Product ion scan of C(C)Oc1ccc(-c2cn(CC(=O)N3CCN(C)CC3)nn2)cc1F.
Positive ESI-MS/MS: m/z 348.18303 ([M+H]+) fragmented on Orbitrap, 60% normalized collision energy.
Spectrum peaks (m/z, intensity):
{42.03369  115 | 44.04932  323 | 56.04926  497 | 57.05707  1000 | 58.06489  373 | 68.04923  101 | 69.05702  105 | 70.06486  505 | 82.06484  128 | 83.07269  27 | 84.06793  50 | 97.07581  44 | 98.08360  137 | 99.09143  238 | 101.10708  88 | 109.04458  39 | 125.03958  542 | 137.03963  105 | 150.03494  181 | 164.05072  89}
